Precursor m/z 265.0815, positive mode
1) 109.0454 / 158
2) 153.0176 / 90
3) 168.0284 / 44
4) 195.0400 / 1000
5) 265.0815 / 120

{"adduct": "[M+H]+", "neutral_mass": "264.0733", "candidate_formulas": "C7H12F4N2O4 (+3.4 ppm), C13H13FN2OS (+3.6 ppm), C12H15ClF2O2 (+5.1 ppm), C16H12N2S (+8.0 ppm), C7H13ClF4N4 (-8.6 ppm); 31 CHNOPSFCl formulas within 10 ppm", "formula": "C13H13FN2OS", "fragments": "195.0400 C9H8FN2S+; 109.0454 C7H6F+", "groups": "amide; benzene ring; thiazole; aryl fluoride", "smiles": "CC(C)C(=O)Nc1nc(-c2ccc(F)cc2)cs1", "name": "N-[4-(4-fluorophenyl)-1,3-thiazol-2-yl]-2-methylpropanamide", "instrument": "Bruker timsTOF Pro 2", "collision_energy": "stepped 20/40/60 eV", "ccs": "159.4"}
